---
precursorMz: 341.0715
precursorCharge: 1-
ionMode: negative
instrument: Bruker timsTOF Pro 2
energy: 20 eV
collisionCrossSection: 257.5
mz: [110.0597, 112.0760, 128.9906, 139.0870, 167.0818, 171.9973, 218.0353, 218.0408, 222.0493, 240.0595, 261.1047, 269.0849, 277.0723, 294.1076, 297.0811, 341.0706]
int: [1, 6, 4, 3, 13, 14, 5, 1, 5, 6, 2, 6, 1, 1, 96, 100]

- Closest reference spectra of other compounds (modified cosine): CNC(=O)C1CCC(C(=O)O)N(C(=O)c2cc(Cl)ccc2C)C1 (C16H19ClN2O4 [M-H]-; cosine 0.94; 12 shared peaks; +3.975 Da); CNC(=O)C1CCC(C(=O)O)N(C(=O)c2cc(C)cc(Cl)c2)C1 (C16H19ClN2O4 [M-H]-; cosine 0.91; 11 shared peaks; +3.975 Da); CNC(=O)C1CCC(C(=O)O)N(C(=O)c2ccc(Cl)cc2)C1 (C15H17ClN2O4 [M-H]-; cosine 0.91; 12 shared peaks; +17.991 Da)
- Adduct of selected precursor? [M-H]-
- What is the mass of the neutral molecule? 342.0783
- Formulas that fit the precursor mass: C15H16ClFN2O4 (+1.5 ppm), C10H17Cl2FN6O2 (+4.0 ppm), C10H14ClF3N6O2 (-9.1 ppm); 102 CHNOPSFCl formulas within 10 ppm
- Determine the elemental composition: C15H16ClFN2O4
- Annotate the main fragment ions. 297.0811 C14H15ClFN2O2-, 269.0849 C13H15ClFN2O-, 171.9973 C7H4ClFNO-, 167.0818 C8H11N2O2-, 112.0760 C6H10NO-
- Unsaturation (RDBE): 8
- Identify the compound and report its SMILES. C1CC(C(=O)NC)CN(C(=O)c2cc(F)cc(Cl)c2)C1C(=O)O
